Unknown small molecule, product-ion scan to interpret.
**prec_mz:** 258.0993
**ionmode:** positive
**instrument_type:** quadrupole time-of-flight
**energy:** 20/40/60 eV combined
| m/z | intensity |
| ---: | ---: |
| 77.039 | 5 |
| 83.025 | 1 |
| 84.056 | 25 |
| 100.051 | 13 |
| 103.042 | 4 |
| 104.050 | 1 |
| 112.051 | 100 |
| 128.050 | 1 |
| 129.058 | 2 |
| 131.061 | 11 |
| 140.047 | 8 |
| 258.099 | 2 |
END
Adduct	[M+H]+
Formula	C12H11N5O2
Smiles	Cn1cnc(=O)n1Cc1nc(-c2ccccc2)no1
